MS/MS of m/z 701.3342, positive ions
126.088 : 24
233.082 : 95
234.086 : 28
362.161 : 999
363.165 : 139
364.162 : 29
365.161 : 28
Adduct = [2M+Na]+
Formula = C17H26ClN3O2
Smiles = c1ccc(Cl)c(N2CCCC(NC(=O)NC(C)C(C)CO)C2)c1
Instrument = Bruker timsTOF Pro 2
Collision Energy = 60 eV
Ccs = 265.0
